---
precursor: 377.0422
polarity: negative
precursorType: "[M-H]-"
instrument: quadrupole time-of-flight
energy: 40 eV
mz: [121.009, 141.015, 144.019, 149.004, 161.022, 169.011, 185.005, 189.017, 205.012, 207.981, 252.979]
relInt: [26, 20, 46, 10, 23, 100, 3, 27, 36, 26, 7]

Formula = C14H13F3N2O5S
Smiles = CCc1onc(C)c1NS(=O)(=O)c1ccc(C(=O)O)c(C(F)(F)F)c1
